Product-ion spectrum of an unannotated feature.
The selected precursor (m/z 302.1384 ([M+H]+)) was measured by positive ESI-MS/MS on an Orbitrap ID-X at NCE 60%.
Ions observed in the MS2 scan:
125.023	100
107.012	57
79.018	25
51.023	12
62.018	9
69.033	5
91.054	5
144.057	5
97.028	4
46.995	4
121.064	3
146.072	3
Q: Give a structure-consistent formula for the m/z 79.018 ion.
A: C5H3O+
Q: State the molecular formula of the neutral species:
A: C17H19NO4
Q: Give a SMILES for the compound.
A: COc1cccc(C2CCCN2Cc2cc(C(=O)O)co2)c1
